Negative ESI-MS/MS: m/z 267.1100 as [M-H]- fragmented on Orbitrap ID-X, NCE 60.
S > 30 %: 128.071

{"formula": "C11H16N4O4", "fragments": "128.071 C6H10NO2-", "smiles": "C1(C(=O)O)CCCN(C(=O)NCc2nc(C)no2)C1"}
